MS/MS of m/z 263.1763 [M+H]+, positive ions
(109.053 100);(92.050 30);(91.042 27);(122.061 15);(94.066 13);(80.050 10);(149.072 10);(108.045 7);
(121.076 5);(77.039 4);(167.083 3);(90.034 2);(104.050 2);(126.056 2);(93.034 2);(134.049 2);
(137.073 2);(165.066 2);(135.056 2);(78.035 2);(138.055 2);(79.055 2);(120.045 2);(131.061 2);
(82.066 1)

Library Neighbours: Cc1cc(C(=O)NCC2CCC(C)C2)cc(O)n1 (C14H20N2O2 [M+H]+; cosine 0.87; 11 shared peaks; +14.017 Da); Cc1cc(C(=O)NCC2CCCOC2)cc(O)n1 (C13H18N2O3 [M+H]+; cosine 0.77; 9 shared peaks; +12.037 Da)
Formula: C15H22N2O2
Smiles: C1CCCCC1CN(C)C(=O)c1cc(C)[nH]c(=O)c1
Instrument: Bruker timsTOF Pro 2
Collision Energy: 60 eV
Ccs: 171.5
